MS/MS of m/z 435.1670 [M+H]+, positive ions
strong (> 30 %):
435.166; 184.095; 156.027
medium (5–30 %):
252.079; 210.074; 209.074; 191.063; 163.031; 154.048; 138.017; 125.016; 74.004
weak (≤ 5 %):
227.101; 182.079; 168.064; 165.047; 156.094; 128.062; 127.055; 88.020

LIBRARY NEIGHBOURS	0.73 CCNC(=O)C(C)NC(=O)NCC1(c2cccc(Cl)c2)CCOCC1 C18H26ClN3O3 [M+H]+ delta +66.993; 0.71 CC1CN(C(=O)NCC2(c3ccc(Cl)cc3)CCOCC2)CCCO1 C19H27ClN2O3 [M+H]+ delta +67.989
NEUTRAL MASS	434.1584
FORMULA	C20H26ClF3N2O3
SMILES	CC1(C)CN(C(=O)NCC2(c3cccc(Cl)c3)CCOCC2)CC(C(F)(F)F)O1
NAME	N-{[4-(3-chlorophenyl)oxan-4-yl]methyl}-2,2-dimethyl-6-(trifluoromethyl)morpholine-4-carboxamide
INSTRUMENT	Bruker timsTOF Pro 2
COLLISION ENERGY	20/40/60 eV combined
CCS	197.6
